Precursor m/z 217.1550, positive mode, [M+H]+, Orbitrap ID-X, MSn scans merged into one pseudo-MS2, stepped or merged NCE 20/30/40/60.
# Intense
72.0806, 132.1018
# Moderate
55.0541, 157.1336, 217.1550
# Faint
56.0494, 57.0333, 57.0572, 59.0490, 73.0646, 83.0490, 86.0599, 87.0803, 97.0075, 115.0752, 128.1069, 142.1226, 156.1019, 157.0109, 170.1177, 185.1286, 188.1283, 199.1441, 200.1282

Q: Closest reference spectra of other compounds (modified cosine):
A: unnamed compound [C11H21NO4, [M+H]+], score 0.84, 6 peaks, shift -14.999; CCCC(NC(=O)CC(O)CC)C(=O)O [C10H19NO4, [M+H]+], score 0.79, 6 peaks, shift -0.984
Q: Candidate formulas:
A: C10H20N2O3 (+1.5 ppm)
Q: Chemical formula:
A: C10H20N2O3
Q: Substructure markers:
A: 72.0806 = valine immonium
Q: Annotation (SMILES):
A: COC(=O)C(NC(=O)C(C)CN)C(C)C
